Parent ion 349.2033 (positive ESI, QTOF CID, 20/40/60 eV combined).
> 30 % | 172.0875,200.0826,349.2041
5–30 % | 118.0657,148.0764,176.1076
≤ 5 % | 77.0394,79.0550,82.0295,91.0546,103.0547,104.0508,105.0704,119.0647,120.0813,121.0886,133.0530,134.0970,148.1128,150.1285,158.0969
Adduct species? [M+H]+. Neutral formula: C21H24N4O. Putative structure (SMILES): n1nc(CC(=O)N(CC)c2cc(C)ccc2C)n(C)c1-c1ccccc1. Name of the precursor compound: N-(2,5-dimethylphenyl)-N-ethyl-2-(4-methyl-5-phenyl-4H-1,2,4-triazol-3-yl)acetamide.
